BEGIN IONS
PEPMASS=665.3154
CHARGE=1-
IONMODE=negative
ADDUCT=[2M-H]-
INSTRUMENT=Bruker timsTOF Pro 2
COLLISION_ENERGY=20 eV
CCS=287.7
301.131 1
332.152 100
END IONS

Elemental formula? C16H20FN5O2.
